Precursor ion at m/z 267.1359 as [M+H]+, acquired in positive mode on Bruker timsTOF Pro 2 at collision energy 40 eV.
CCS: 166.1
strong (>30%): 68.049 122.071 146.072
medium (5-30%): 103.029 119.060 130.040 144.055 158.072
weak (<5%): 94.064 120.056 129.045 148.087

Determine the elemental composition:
C14H14N6
Proposed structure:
N#Cc1ccc(N2CCn3c(nnc3C3CC3)C2)nc1
